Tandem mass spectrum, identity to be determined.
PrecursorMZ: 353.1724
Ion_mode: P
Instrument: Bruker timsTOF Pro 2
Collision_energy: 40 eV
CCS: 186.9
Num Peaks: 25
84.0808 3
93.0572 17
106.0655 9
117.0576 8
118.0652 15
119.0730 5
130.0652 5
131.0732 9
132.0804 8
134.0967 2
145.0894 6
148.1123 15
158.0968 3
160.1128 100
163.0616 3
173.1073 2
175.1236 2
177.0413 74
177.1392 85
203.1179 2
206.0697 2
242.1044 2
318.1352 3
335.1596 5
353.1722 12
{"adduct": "[M+H]+", "formula": "C18H20N6O2", "smiles": "O=c1c2[nH]nc(C(=O)N3CCCC3CCc3ccccn3)c2ncn1C"}
